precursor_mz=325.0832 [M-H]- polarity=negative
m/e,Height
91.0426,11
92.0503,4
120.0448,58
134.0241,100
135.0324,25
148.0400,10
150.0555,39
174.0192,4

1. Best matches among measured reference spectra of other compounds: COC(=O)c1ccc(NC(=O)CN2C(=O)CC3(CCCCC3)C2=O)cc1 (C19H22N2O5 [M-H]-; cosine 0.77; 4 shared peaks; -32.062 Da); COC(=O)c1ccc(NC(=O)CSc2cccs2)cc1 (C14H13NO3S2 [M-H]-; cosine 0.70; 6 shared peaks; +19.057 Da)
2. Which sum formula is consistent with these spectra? C17H14N2O5
3. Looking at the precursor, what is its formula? C17H13N2O5-
4. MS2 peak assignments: 174.0192 C9H4NO3-; 150.0555 C8H8NO2-; 148.0400 C8H6NO2-; 135.0324 C7H5NO2-; 134.0241 C7H4NO2-; 120.0448 C7H6NO-; 92.0503 C6H6N-; 91.0426 C6H5N-
5. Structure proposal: c12ccn(CC(=O)Nc3ccc(C(=O)OC)cc3)c(=O)c1cco2
6. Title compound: methyl 4-(2-{4-oxo-4H,5H-furo[3,2-c]pyridin-5-yl}acetamido)benzoate
7. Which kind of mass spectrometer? Bruker timsTOF Pro 2
8. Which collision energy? 40 eV
9. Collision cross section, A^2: 192.3
